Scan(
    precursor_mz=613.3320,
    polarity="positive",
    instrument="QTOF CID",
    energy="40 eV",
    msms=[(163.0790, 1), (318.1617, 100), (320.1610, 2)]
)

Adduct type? [2M+Na]+
So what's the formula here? C15H25N3OS
